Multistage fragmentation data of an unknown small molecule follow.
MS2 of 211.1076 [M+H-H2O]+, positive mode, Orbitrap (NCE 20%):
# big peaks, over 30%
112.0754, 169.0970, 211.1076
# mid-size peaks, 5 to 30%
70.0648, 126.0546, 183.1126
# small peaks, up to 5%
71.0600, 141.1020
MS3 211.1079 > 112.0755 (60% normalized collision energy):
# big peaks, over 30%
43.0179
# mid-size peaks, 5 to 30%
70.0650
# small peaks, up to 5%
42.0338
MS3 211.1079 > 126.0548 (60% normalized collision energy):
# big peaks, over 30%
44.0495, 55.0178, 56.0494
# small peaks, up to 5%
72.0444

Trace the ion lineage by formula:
C10H15N2O3+ -(C4H5NO2)-> C6H10NO+
C10H15N2O3+ -(C4H7NO)-> C6H8NO2+
1. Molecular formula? C10H16N2O4
2. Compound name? 4-(4-acetylpiperazin-1-yl)-4-oxobutanoic acid
3. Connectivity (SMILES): CC(=O)N1CCN(C(=O)CCC(=O)O)CC1
